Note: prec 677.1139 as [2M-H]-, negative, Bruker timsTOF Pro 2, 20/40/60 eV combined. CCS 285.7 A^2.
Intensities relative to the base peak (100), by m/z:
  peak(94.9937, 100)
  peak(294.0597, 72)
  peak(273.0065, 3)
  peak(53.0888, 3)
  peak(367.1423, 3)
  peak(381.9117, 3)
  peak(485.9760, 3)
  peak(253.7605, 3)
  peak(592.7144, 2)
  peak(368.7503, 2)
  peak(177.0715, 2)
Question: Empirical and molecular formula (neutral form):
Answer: C15H17NO4S2
Question: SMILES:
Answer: O=C(O)CC1CCCCN1S(=O)(=O)c1csc2ccccc12
